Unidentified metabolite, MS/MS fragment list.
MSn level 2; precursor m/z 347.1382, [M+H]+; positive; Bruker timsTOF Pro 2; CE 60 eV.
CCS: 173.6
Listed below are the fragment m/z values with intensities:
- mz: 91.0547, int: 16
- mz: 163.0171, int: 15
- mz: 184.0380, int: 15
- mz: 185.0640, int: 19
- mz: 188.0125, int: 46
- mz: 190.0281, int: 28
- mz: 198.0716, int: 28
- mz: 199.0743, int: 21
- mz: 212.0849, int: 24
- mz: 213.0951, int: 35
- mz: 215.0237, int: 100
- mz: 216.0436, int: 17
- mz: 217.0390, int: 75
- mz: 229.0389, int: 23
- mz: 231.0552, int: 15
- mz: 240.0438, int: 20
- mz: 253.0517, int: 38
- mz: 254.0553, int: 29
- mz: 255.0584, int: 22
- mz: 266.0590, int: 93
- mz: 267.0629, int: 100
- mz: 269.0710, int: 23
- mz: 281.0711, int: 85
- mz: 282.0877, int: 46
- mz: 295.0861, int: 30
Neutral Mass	346.1304
Precursor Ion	C16H19F4N2O2+
Fragments	295.0861 C15H11F4N2+; 282.0877 C15H12F4N+; 266.0590 C14H8F4N+; 253.0517 C13H7F4N+; 213.0951 C14H12FN+
Formula	C16H18F4N2O2
Rdbe	7
Groups	alcohol; aniline nitrogen; nitrile; benzene ring; pyrrolidine; trifluoromethyl; aryl fluoride
Name	2-[(3R,4S)-3,4-bis(hydroxymethyl)-3,4-dimethylpyrrolidin-1-yl]-5-fluoro-4-(trifluoromethyl)benzonitrile
Smiles	CC1(CO)CN(c2cc(C(F)(F)F)c(F)cc2C#N)CC1(C)CO
